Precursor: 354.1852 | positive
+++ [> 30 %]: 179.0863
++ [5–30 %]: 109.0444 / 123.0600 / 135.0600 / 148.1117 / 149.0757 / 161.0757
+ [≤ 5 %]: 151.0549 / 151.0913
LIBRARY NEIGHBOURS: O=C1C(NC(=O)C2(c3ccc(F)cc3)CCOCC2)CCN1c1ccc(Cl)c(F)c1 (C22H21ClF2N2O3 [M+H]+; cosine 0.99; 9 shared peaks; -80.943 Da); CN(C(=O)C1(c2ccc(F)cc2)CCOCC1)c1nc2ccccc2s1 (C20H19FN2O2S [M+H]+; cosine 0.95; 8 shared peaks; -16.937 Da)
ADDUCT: [M+H-H2O]+
FORMULA: C22H26FNO3
FRAGMENTS: 179.0863 C11H12FO+, 161.0757 C11H10F+, 109.0444 C7H6F+
DIAGNOSTIC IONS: 109.0444 = fluorobenzyl
GROUPS: amide, alcohol, benzene ring, aryl fluoride
SMILES: Cc1cc(C)cc(C(O)CNC(=O)C2(c3ccc(F)cc3)CCOCC2)c1
INSTRUMENT: Orbitrap ID-X
COLLISION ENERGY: 30% (normalized)
